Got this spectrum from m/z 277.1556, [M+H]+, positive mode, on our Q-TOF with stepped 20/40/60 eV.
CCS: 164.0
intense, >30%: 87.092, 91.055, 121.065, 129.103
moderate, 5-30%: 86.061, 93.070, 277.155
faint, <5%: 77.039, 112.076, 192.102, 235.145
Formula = C15H20N2O3
Fragments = 129.103 C6H13N2O+, 121.065 C8H9O+, 91.055 C7H7+, 87.092 C4H11N2+, 86.061 C4H8NO+
Diagnostic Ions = 91.055 = benzyl/tropylium
Smiles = C1CN(C(=O)Cc2ccccc2OC)CCN1C(C)=O
